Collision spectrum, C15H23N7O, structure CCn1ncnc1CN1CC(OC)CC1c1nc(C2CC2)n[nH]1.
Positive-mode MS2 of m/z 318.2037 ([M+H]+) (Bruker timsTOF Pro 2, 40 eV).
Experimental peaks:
MID, 5 to 30%: m/z 86.0607 / 110.0723 / 112.0767 / 177.1146
HIGH, over 30%: m/z 136.0880 / 160.0879 / 189.1146 / 221.1405
